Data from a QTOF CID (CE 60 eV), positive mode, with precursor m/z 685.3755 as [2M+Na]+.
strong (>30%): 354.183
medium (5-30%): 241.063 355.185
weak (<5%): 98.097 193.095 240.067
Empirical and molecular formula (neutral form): C15H29N3O3S. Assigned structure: O=S(=O)(CC(=O)N1CCC(N)CC1C)NC1CCC(C)CC1.
